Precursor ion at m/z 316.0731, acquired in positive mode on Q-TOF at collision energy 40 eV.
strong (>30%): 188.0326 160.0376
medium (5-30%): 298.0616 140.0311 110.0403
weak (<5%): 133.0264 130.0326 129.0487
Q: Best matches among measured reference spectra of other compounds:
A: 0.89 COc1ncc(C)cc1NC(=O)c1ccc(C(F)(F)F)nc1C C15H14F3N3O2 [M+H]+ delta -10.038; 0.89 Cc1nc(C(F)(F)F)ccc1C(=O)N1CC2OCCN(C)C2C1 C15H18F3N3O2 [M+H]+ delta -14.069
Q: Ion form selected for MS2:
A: [M+H]+
Q: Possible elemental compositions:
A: C13H12F3N3OS (+1.6 ppm), C11H15ClN5O2P (+2.0 ppm), C16H11F2N3S (+5.2 ppm), C13H9F4N3O2 (+8.7 ppm); 64 CHNOPSFCl formulas within 10 ppm
Q: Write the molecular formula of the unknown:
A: C13H12F3N3OS
Q: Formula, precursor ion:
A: C13H13F3N3OS+
Q: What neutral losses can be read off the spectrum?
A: H2O (water) to 298.0616
Q: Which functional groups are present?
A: amide; pyridine; thiazole; trifluoromethyl
Q: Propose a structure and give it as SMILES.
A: Cc1nc(C(F)(F)F)ccc1C(=O)Nc1nc(C)c(C)s1
